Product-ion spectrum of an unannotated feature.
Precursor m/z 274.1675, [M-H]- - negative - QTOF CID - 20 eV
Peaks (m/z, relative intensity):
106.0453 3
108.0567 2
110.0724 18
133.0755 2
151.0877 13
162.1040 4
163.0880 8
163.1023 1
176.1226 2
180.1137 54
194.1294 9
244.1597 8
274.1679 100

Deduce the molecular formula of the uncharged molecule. C14H21N5O
Structure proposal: Cc1c[nH]nc1CNCC1CCCOC1c1cn[nH]c1
